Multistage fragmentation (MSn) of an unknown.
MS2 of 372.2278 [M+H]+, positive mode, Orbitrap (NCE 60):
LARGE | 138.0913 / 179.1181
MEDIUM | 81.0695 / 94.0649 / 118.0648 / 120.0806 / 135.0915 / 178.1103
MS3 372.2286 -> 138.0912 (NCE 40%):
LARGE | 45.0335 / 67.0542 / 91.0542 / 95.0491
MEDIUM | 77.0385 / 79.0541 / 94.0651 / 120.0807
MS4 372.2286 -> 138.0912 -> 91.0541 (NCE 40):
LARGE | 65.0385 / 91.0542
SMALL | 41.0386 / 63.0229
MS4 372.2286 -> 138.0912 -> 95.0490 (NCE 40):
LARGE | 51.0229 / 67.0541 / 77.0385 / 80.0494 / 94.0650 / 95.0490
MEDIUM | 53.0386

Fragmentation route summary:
C21H30N3O3+ -(C13H18N2O2)-> C8H12NO+ -(CH5NO)-> C7H7+
C21H30N3O3+ -(C13H18N2O2)-> C8H12NO+ -(C2H5N)-> C6H7O+
Q: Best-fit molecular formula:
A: C21H29N3O3
Q: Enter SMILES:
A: Cc1nc2c(n1CCO)CCC(NC(=O)Cc1cccc(OC(C)C)c1)C2
